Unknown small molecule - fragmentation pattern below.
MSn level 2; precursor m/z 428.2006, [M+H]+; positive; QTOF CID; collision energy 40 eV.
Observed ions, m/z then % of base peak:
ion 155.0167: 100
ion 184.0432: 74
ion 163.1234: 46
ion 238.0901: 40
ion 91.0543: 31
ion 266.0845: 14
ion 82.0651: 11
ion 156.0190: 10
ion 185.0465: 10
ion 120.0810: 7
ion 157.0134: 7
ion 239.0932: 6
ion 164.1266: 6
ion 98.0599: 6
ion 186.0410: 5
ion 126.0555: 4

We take [M+H]+, so the intact neutral weighs 428.2006 - 1.0073 = 427.1933 Da.
Taking C23H29N3O3S from the 120 candidates at 10 ppm (+0.8 ppm error, RDBE 11).
With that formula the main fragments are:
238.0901 C12H16NO2S+, loss of C11H14N2O
184.0432 C8H10NO2S+, loss of C15H20N2O
163.1234 C10H15N2+, loss of C13H15NO3S
155.0167 C7H7O2S+, loss of C16H23N3O
91.0543 C7H7+, loss of C16H23N3O3S
Here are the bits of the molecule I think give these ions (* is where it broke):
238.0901 *C1CCN(S(=O)(=O)c2ccc(C)cc2)CC1
163.1234 *N1CCN(c2ccccc2)CC1
155.0167 *S(=O)(=O)c1ccc(C)cc1
91.0543 *c1ccc(C)cc1
Everything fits 1-[1-(4-methylbenzenesulfonyl)piperidine-4-carbonyl]-4-phenylpiperazine, C23H29N3O3S, SMILES N1(C(=O)C2CCN(S(=O)(=O)c3ccc(C)cc3)CC2)CCN(c2ccccc2)CC1.
